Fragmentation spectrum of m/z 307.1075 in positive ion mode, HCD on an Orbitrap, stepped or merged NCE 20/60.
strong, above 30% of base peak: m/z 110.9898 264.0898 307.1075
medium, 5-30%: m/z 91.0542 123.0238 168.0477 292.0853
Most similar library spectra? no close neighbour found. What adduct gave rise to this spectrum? [M+H]+. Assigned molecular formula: C18H14N2O3. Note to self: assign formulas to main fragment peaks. 292.0853 C17H12N2O3+, 264.0898 C16H12N2O2+, 91.0542 C7H7+. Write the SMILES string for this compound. COc1ccc(-c2nc3c(=O)n(C)c4ccccc4c3o2)cc1. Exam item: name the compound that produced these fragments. 2-(4-methoxyphenyl)-5-methyl[1,3]oxazolo[4,5-c]quinolin-4(5H)-one.
